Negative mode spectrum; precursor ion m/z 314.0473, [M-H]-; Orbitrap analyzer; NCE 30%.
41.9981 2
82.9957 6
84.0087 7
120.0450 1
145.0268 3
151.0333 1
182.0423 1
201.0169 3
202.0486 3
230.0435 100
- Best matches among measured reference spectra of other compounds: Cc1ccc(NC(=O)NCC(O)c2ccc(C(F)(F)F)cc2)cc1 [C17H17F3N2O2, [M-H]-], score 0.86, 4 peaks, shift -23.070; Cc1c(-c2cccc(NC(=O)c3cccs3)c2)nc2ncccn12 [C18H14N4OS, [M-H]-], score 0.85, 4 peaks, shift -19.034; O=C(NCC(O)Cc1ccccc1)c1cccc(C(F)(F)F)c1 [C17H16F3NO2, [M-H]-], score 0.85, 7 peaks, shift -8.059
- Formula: C14H12F3NO2S
- Structure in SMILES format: O=C(NCC(O)c1cccs1)c1cccc(C(F)(F)F)c1
